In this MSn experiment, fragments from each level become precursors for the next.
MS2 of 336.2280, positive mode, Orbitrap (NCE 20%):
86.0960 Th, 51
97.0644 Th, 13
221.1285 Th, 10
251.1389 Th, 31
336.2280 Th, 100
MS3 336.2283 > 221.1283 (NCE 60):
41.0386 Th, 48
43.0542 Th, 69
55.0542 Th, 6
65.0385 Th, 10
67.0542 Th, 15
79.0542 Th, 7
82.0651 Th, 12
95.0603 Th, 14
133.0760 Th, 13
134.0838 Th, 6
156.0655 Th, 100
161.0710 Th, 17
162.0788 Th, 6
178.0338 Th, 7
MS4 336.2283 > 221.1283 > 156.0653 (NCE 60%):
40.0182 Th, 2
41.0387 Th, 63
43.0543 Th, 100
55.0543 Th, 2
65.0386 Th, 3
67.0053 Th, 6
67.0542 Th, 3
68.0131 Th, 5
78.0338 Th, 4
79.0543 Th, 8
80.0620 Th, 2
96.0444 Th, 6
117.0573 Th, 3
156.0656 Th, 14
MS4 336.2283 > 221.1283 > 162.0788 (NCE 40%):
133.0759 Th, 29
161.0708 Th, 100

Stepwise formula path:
C18H30N3O3+ -(C6H13NO)-> C12H17N2O2+ -(C3H7O)-> C9H10N2O+
{"adduct": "[M+H]+", "formula": "C18H29N3O3", "smiles": "CC(C)c1cc(C(=O)NCC2(N3CCCCC3)CCOCC2)no1"}
